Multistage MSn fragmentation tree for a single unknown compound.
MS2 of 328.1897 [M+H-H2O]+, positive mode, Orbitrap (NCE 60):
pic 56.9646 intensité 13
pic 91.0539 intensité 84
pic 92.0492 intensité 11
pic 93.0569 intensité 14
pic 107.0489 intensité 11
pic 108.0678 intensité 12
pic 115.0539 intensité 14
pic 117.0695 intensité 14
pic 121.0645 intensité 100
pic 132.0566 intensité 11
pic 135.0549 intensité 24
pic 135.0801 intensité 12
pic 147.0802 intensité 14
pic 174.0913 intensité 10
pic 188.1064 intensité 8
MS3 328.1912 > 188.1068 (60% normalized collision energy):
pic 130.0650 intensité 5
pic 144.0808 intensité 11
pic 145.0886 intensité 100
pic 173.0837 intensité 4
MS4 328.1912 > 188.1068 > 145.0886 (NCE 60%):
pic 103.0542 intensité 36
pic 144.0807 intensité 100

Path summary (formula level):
C20H26NO3+ -(C8H12O2)-> C12H14NO+ -(C2H3O)-> C10H11N+
- Top-ranked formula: C20H27NO4
- Structural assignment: COc1ccc(C(O)C(C)NC(C)C(O)c2ccc(OC)cc2)cc1
- Any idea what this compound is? 2-{[2-hydroxy-2-(4-methoxyphenyl)-1-methylethyl]amino}-1-(4-methoxyphenyl)-1-propanol
